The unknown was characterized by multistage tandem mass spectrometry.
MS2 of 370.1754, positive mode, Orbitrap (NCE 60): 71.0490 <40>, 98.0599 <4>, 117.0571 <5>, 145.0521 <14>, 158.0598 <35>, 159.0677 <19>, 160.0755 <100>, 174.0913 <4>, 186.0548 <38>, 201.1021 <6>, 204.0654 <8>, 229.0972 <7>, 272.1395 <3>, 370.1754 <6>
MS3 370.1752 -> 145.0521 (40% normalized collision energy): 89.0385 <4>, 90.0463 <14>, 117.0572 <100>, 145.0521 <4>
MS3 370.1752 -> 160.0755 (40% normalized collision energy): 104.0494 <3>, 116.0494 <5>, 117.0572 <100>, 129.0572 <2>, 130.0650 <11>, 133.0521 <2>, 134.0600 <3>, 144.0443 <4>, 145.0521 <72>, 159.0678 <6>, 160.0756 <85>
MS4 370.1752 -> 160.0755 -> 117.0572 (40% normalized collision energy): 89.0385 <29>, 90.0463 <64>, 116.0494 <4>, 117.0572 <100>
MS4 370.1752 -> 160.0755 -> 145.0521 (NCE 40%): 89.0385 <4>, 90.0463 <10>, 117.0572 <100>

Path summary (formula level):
C20H24N3O4+ -(C11H17N2O3)-> C9H7NO+
C20H24N3O4+ -(C10H14N2O3)-> C10H10NO+ -(C2H3O)-> C8H7N+
C20H24N3O4+ -(C10H14N2O3)-> C10H10NO+ -(CH3)-> C9H7NO+
adduct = [M+H]+
formula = C20H23N3O4
smiles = O=C(C1CCCO1)N1CCN(C(=O)c2ccnc3ccc(OC)cc23)CC1
